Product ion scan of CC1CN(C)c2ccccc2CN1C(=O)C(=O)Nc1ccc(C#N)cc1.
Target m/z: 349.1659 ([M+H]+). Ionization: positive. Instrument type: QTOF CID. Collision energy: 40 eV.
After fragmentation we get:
          MZ     Int. [%]   annotation
--------------------------------------
    160.1116          100     C11H14N+
    145.0884           81     C10H11N+
    203.1188           62   C12H15N2O+
    120.0815           36      C8H10N+
    144.0818           19     C10H10N+
    188.0952           17   C11H12N2O+
    145.0403           10     C8H5N2O+
    132.0817           10      C9H10N+
    134.0969           10      C9H12N+
    176.1312            9    C11H16N2+
    230.0931            7  C12H12N3O2+
    172.0511            6     C9H6N3O+
    119.0627            6      C7H7N2+
    117.0453            6      C7H5N2+
    158.0970            6     C11H12N+
    118.0657            6       C8H8N+
     91.0545            4        C7H7+
    106.0655            3       C7H8N+
    148.1125            3     C10H14N+
CCS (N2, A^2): 190.9
